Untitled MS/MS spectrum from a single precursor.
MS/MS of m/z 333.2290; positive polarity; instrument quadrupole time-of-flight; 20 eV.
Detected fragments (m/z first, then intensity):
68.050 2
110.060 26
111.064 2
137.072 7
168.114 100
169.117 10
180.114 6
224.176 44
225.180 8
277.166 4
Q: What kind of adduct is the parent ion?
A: [M+H]+
Q: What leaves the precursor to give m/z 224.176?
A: C6H7NO
Q: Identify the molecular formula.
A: C18H28N4O2
Q: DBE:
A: 7
Q: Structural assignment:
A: Cc1noc(C)c1CN(C)C(=O)c1cc(C(C)C)n(C(C)(C)C)n1
